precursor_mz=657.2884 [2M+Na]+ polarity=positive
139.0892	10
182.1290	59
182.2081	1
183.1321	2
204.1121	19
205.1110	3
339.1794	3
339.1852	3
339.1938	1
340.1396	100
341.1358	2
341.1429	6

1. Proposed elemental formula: C15H19N5O3
2. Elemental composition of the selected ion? C30H38N10NaO6+
3. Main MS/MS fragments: 204.1121 C11H14N3O+, 182.1290 C9H16N3O+
4. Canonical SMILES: O=C1NCCN1C1CCN(Cc2nc(-c3ccoc3)no2)CC1
5. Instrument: Bruker timsTOF Pro 2
6. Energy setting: 40 eV
7. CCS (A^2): 234.8
